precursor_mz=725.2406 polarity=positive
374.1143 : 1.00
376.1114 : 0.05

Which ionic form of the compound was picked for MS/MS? [2M+Na]+
Monoisotopic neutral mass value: 351.1253
What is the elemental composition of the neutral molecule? C16H21N3O4S
Identify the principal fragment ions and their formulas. 374.1143 C16H21N3NaO4S+
MS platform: Bruker timsTOF Pro 2
Energy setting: 60 eV
Collision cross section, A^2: 257.8
